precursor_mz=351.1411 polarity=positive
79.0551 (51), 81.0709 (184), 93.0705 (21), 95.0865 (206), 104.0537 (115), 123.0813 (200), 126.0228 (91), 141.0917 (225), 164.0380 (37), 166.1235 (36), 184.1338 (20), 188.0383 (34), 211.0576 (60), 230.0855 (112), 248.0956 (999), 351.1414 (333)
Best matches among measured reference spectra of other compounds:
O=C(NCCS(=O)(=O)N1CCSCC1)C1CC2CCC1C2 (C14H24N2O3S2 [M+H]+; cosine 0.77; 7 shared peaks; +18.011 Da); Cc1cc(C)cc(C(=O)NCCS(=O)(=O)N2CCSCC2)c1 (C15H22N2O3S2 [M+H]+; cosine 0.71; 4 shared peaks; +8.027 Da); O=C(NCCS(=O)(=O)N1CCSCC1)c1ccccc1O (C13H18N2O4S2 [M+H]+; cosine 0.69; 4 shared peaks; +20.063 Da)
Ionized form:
[M+H]+
What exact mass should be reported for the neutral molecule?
350.1334
Formula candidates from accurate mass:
C10H23FN2O10 (+0.4 ppm), C14H26N2O4S2 (+1.2 ppm), C15H19FN6OS (+3.8 ppm), C14H21ClF2N4O2 (+4.9 ppm); 77 CHNOPSFCl formulas within 10 ppm
Which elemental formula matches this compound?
C14H26N2O4S2
Ion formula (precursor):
C14H27N2O4S2+
Annotate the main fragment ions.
248.0956 C10H18NO4S+, 230.0855 C10H16NO3S+, 141.0917 C8H13O2+, 123.0813 C8H11O+, 104.0537 C4H10NS+, 95.0865 C7H11+, 81.0709 C6H9+, 79.0551 C6H7+
Give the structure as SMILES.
CC1CCC(CCC(=O)NCCS(=O)(=O)N2CCSCC2)O1
Instrument:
Bruker timsTOF Pro 2
Energy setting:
20/40/60 eV combined
Collision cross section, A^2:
185.9
